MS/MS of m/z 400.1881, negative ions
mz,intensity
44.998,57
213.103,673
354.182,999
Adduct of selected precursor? [M+HCOO]-
Monoisotopic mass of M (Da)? 355.1896
Formula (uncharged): C20H25N3O3
How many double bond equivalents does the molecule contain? 10
Present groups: urea, benzene ring, pyridine
SMILES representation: Cc1cccc(Oc2ccc(NC(=O)NC3(C)CCOCC3)cn2)c1C
MS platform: Orbitrap ID-X
Energy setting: 20% (normalized)
